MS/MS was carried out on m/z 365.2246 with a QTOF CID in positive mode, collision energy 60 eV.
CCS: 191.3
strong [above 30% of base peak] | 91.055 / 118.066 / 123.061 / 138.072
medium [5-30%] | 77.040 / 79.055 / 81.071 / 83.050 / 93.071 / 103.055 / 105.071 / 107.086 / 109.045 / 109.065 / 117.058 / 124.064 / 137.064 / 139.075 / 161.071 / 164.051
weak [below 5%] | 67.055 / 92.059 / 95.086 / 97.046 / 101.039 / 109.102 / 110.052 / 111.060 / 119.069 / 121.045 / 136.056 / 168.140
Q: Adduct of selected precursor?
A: [M+H]+
Q: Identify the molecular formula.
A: C20H29FN2O3
Q: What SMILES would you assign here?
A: COCc1cc(CNC(=O)NC2CCC3(CCOCC3)CC2)ccc1F
Q: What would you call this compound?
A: 3-{[4-fluoro-3-(methoxymethyl)phenyl]methyl}-1-{3-oxaspiro[5.5]undecan-9-yl}urea
